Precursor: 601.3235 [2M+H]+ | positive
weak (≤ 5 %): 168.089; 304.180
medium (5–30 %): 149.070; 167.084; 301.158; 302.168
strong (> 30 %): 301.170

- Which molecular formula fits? C16H20N4O2
- Can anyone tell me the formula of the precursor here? C32H41N8O4+
- Major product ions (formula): 149.070 C8H9N2O+
- Can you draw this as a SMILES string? O=C(NC(CO)Cc1cccnc1)c1cn2c(n1)CCCC2
- Instrument: Bruker timsTOF Pro 2
- Collision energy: 40 eV
- Collision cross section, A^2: 245.9
